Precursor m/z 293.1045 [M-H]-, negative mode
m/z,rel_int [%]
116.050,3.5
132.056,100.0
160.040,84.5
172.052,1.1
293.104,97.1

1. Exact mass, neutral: 294.1117
2. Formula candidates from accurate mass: C16H14N4O2 (+0.3 ppm), C12H19FO7 (+1.0 ppm), C10H19ClF4N2O (-1.5 ppm), C12H22O6S (-6.6 ppm), C8H19ClN8S (-8.2 ppm); 34 CHNOPSFCl formulas within 10 ppm
3. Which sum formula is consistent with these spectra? C16H14N4O2
4. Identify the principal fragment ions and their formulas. 160.040 C9H6NO2-, 132.056 C7H6N3-, 116.050 C8H6N-
5. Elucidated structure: O=C(CNC(=O)c1ccccc1)Nc1cccc2[nH]ncc12
6. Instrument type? Bruker timsTOF Pro 2
7. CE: 20 eV
8. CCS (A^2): 182.0
